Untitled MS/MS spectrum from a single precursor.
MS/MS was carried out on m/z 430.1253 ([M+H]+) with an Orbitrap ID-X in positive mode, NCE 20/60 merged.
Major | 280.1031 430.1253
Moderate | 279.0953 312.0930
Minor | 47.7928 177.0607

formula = C21H23N3O3S2
smiles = Cc1ccc(Nc2nc(-c3ccc(S(=O)(=O)N4CCOCC4)cc3)cs2)cc1C
